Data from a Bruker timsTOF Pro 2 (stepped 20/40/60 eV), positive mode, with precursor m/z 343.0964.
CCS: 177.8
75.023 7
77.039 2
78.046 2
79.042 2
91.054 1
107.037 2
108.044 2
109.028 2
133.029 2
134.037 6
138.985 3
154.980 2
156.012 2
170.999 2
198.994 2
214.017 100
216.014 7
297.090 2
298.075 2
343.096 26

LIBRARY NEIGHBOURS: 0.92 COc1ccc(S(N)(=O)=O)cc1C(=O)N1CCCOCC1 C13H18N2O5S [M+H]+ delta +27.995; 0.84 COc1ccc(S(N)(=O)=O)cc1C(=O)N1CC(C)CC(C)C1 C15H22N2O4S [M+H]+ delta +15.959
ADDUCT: [M+H]+
NEUTRAL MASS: 342.0886
FORMULA: C14H18N2O6S
SMILES: COc1ccc(S(N)(=O)=O)cc1C(=O)N1CCC(C)(C(=O)O)C1
